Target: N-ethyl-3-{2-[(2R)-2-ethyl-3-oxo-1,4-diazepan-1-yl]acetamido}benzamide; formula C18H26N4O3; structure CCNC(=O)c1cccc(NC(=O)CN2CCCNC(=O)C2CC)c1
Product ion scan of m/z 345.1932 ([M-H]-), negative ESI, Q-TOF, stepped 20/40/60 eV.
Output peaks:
large (over 30%): [163.088 [C9H11N2O-]	345.194 [C18H25N4O3-]]
medium (5 to 30%): [92.051 [C6H6N-]	118.030 [C7H4NO-]	189.067 [C10H9N2O2-]	203.083 [C11H11N2O2-]	205.098 [C11H13N2O2-]	260.140 [C14H18N3O2-]	317.198 [C17H25N4O2-]]
small (up to 5%): [132.045 [C8H6NO-]]
